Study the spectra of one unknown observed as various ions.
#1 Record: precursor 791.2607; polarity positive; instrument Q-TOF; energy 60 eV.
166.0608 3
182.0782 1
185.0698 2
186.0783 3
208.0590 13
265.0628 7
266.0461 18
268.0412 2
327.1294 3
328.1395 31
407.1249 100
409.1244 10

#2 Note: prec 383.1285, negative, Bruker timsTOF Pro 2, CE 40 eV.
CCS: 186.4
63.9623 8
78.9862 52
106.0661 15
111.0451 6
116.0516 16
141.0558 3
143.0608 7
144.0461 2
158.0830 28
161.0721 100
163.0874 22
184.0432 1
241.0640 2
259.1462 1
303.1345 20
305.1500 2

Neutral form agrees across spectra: 384.1357 from 791.2607 as [2M+Na]+; 384.1358 from 383.1285 as [M-H]-.
- Neutral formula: C17H24N2O6S
- Annotate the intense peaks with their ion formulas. from the [M-H]- precursor, 303.1345 C16H19N2O4-; 163.0874 C9H11N2O-; 161.0721 C9H9N2O-; 158.0830 C7H12NO3-; 78.9862 CH3O2S-
- Translate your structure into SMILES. Cc1ccccc1N(CC(=O)NC1(CC(=O)O)CCOCC1)S(C)(=O)=O
- What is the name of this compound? 2-(4-{2-[N-(2-methylphenyl)methanesulfonamido]acetamido}oxan-4-yl)acetic acid
